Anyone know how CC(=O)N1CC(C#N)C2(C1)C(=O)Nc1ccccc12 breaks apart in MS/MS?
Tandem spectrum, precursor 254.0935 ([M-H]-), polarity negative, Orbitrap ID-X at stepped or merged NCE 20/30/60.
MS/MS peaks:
Abundant, 30-100%	254.093
Less abundant, 5-30%	183.056
Low abundance, 0-5%	212.082
